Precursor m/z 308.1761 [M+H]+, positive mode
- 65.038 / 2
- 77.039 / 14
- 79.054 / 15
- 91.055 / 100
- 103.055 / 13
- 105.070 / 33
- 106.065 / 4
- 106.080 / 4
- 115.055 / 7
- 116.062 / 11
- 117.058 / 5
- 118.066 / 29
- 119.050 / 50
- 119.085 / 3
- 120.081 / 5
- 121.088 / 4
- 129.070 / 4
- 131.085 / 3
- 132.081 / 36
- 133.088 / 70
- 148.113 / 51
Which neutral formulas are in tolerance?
C19H21N3O (+1.2 ppm), C16H22FN3O2 (-2.5 ppm), C18H26ClNO (-4.8 ppm); 17 CHNOPSFCl formulas within 10 ppm
MolecularFormula:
C19H21N3O
Label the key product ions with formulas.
148.113 C10H14N+; 133.088 C9H11N+; 91.055 C7H7+
In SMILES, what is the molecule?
Cc1ccc(-c2nnc(C(C)Nc3cc(C)ccc3C)o2)cc1
Instrument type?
Bruker timsTOF Pro 2
Energy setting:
60 eV
CCS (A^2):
180.2
